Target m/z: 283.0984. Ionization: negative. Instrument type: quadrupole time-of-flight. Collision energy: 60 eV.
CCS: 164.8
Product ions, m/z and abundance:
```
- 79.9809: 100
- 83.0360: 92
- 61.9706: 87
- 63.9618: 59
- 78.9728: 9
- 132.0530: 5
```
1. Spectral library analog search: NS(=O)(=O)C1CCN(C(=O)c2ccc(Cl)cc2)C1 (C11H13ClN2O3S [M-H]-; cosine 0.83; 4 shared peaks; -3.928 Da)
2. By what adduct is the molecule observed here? [M-H]-
3. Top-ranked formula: C10H16N6O2S
4. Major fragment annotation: 79.9809 H2NO2S-, 78.9728 HNO2S-, 63.9618 O2S-, 61.9706 NOS-
5. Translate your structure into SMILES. c1c(CC)nc2ncnn2c1NCC(C)S(N)(=O)=O
